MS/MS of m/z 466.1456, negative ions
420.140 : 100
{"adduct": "[M+HCOO]-", "formula": "C20H24FN3O4S", "fragments": "420.140 C20H23FN3O4S-", "groups": "amide, sulfonamide, benzene ring, aryl fluoride", "smiles": "CCN(CC)S(=O)(=O)c1cc(C(=O)NC(C)C(=O)Nc2ccccc2)ccc1F", "instrument": "Orbitrap ID-X", "collision_energy": "NCE 15%"}
